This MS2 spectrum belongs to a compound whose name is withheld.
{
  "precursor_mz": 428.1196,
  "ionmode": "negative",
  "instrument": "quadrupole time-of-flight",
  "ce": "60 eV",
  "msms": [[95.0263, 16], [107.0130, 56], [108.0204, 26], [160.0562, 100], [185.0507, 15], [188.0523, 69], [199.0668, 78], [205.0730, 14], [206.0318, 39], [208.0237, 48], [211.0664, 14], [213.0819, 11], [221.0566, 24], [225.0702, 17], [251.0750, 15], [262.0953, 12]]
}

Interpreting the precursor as [M-H]- gives M = 428.1196 + 1.0073, i.e. 429.1269 Da.
Of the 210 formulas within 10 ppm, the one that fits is C20H20FN5O3S (-0.5 ppm, RDBE 13).
Proposed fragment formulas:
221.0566 C11H10FN2S-, loss of C9H9N3O3
211.0664 C8H11N4OS-, loss of C12H8FNO2
208.0237 C10H7FNOS-, loss of C10H12N4O2
205.0730 C9H9N4O2-, loss of C11H10FNOS
108.0204 C4H2N3O-, loss of C16H17FN2O2S
Likely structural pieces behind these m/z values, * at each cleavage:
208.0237 *n1c(-c2ccc(F)cc2)c(C)sc1=O
205.0730 *C(=O)Nc1cnn(CC(=O)NC2CC2)c1
108.0204 *C(=O)Nc1cnn(*)c1
Answer: C20H20FN5O3S, Cc1sc(=O)n(CC(=O)Nc2cnn(CC(=O)NC3CC3)c2)c1-c1ccc(F)cc1
